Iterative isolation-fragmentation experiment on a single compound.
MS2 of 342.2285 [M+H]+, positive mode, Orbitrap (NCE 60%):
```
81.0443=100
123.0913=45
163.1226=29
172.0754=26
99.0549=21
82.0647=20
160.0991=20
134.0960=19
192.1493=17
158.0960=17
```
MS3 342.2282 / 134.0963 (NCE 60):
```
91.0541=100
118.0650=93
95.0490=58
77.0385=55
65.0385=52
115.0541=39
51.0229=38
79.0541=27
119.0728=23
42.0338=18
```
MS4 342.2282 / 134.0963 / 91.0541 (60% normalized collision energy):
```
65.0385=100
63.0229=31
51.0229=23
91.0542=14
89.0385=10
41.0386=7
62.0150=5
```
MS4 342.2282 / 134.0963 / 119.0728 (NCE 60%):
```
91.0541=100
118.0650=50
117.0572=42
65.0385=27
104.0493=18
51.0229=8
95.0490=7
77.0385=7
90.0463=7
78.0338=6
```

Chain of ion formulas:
C19H28N5O+, minus C10H16N4O gives C9H12N+, minus C2H5N gives C7H7+
C19H28N5O+, minus C10H16N4O gives C9H12N+, minus CH3 gives C8H9N+
1. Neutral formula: C19H27N5O
2. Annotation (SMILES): CC(C)n1ccc(CC(=O)N2CCc3nc(C(C)(C)C)ncc3C2)n1
